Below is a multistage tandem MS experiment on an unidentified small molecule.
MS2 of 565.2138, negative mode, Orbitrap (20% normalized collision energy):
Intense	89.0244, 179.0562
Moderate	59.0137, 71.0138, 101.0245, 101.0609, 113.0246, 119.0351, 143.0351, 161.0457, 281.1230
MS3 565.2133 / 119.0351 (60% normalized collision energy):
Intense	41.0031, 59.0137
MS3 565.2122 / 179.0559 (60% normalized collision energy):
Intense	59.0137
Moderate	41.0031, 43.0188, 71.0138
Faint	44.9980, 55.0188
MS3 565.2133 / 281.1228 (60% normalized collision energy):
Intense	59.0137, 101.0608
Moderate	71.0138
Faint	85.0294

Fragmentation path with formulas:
C24H37O15-, minus C20H30O11 gives C4H7O4-
C24H37O15-, minus C18H26O9 gives C6H11O6-
Which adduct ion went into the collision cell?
[M+HCOO]-
So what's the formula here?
C23H36O13
Q: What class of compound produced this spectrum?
Terpene glycosides
Biosynthetic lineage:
Terpenoids > Monoterpenoids
What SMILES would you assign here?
CC(=O)OCC1(O)C(O)CC2C(COC3OC(CO)C(O)C(O)C3O)=COC(OC(=O)CC(C)C)C21
